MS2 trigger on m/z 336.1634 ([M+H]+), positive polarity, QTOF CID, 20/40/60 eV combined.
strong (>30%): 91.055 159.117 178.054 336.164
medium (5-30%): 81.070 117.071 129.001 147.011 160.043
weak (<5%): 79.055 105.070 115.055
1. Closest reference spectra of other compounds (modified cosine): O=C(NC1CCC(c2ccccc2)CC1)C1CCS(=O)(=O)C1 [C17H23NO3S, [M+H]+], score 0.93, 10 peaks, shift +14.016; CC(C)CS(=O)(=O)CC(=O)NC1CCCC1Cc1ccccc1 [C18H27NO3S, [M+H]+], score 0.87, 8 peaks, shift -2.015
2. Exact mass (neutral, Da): 335.1555
3. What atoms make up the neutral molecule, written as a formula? C18H25NO3S
4. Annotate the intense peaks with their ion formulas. 178.054 C6H12NO3S+; 159.117 C12H15+; 91.055 C7H7+
5. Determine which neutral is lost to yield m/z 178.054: C12H14
6. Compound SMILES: CN(C(=O)C1CCS(=O)(=O)C1)C1CCC(c2ccccc2)CC1
